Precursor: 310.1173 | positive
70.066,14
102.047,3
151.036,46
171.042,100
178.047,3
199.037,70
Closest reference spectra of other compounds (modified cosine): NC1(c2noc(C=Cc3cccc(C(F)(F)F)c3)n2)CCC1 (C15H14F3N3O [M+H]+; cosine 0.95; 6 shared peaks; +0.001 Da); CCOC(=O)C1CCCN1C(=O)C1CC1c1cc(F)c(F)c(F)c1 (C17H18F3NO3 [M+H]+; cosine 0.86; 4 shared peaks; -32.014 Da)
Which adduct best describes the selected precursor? [M+H]+
Formulas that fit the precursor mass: C12H24ClN3S2 (0.0 ppm), C15H14F3N3O (+3.6 ppm), C12H21ClFN3OS (+7.2 ppm); 39 CHNOPSFCl formulas within 10 ppm
Suggest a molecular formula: C15H14F3N3O
Precursor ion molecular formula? C15H15F3N3O+
Write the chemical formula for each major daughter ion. 171.042 C9H6F3+; 151.036 C9H5F2+; 70.066 C4H8N+
Give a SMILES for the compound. NC1(c2noc(C=Cc3ccc(C(F)(F)F)cc3)n2)CCC1
MS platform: Bruker timsTOF Pro 2
Collision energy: 40 eV
